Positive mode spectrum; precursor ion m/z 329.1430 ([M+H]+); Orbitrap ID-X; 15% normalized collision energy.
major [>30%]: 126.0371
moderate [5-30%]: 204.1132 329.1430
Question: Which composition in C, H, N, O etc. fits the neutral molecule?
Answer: C17H20N4OS
Question: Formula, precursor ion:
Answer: C17H21N4OS+
Question: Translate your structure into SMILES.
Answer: C1CN(c2nc3ccccc3o2)CCN1Cc1sc(C)nc1C
